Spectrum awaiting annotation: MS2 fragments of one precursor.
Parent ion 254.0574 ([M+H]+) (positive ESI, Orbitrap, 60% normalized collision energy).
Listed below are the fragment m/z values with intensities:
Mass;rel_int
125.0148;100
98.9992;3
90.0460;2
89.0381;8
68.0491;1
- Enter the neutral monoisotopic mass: 253.0506
- Precursor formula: C12H13ClNO3+
- Label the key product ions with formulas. 125.0148 C7H6Cl+; 89.0381 C7H5+
- Annotate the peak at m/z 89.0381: C7H5+
- what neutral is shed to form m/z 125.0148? C5H7NO3
- Telltale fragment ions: 125.0148 = chlorobenzyl
- Molecular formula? C12H12ClNO3
- Unsaturation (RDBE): 7
- Predicted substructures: carboxylic acid; lactam; benzene ring; aryl chloride
- Annotated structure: O=C(O)C1CC(=O)N(Cc2ccc(Cl)cc2)C1
